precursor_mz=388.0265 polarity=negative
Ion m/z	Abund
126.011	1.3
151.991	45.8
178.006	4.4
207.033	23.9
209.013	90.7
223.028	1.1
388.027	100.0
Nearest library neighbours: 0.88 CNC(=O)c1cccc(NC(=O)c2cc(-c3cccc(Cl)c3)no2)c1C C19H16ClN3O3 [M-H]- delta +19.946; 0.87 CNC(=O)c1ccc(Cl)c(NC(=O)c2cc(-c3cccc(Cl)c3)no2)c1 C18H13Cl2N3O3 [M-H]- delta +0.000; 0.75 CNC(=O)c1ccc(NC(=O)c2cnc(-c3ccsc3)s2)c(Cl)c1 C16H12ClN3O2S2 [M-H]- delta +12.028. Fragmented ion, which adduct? [M-H]-. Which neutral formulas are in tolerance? C9H15Cl2FN7O3P (+0.7 ppm), C18H13Cl2N3O3 (+1.0 ppm), C9H13F5NO8P (+10.0 ppm); 194 CHNOPSFCl formulas within 10 ppm. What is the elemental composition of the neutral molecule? C18H13Cl2N3O3. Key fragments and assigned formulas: 209.013 C9H6ClN2O2-; 207.033 C10H8ClN2O-; 178.006 C9H5ClNO-; 151.991 C7H3ClNO-. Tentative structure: CNC(=O)c1ccc(NC(=O)c2cc(-c3cccc(Cl)c3)no2)cc1Cl. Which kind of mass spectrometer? Bruker timsTOF Pro 2. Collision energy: 20 eV. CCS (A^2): 197.7.
